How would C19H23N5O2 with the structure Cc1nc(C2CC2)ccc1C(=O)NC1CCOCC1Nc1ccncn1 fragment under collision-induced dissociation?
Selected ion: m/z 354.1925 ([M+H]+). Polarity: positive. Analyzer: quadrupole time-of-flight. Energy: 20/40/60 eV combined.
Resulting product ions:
  mz: 83.050, int: 0.03 C5H7O+
  mz: 91.055, int: 0.02
  mz: 96.056, int: 0.07 C4H6N3+
  mz: 104.050, int: 0.02 C7H6N+
  mz: 105.071, int: 0.04
  mz: 108.056, int: 0.04 C5H6N3+
  mz: 115.055, int: 0.05 C9H7+
  mz: 117.058, int: 0.40 C8H7N+
  mz: 130.066, int: 0.04 C9H8N+
  mz: 131.073, int: 0.08 C9H9N+
  mz: 132.081, int: 0.54 C9H10N+
  mz: 150.067, int: 0.03 C7H8N3O+
  mz: 160.077, int: 0.84 C10H10NO+
  mz: 178.098, int: 0.08 C9H12N3O+
  mz: 336.183, int: 0.02 C19H22N5O+
  mz: 354.193, int: 1.00 C19H24N5O2+
